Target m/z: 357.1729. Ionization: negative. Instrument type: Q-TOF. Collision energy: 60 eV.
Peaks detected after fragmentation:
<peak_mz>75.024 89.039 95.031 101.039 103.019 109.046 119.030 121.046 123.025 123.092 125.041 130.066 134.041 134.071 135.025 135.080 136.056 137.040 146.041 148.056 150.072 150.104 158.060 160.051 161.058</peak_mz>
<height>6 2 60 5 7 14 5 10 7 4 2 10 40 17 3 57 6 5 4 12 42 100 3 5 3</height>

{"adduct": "[M-H]-", "formula": "C19H23FN4O2", "smiles": "CC(C)(C)c1ncc(NC(=O)N2CCOC(c3cccc(F)c3)C2)cn1", "name": "N-(2-tert-butylpyrimidin-5-yl)-2-(3-fluorophenyl)morpholine-4-carboxamide"}
